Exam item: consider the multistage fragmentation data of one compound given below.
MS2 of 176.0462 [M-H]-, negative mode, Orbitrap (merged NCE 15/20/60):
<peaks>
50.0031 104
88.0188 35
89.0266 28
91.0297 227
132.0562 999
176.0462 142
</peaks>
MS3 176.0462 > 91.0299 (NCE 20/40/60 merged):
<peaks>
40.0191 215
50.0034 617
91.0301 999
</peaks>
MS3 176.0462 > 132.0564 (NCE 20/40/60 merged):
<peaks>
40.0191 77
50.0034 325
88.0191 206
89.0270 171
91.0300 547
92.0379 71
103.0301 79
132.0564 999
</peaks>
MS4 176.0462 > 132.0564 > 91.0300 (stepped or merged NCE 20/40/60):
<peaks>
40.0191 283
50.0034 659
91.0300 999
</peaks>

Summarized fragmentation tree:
C8H6N3O2- -(CO2)-> C7H6N3- -(C2H3N)-> C5H3N2-
Question: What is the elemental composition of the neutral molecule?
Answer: C8H7N3O2
Question: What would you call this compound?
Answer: 3-methyl-[1,2,4]triazolo[4,3-a]pyridine-6-carboxylic acid
Question: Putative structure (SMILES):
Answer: Cc1nnc2ccc(C(=O)O)cn12
